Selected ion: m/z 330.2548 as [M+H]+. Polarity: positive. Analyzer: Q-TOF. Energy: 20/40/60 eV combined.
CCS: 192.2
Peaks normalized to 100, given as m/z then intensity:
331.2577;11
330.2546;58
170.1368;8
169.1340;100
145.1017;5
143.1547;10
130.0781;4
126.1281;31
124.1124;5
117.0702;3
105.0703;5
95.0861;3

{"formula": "C20H31N3O", "groups": "tertiary amine; urea; benzene ring", "smiles": "Cc1ccccc1C1CC(NC(=O)NCC2CCCCN(C)C2)C1"}
